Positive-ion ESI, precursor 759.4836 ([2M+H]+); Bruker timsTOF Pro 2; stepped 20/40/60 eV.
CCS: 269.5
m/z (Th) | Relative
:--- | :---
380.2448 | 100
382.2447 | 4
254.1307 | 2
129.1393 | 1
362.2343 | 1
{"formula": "C22H29N5O", "smiles": "Cc1nc2c3ccccc3nn2c(C)c1CCC(=O)N1CCN(C(C)C)CC1", "name": "3-{2,4-dimethylpyrimido[1,2-b]indazol-3-yl}-1-[4-(propan-2-yl)piperazin-1-yl]propan-1-one"}
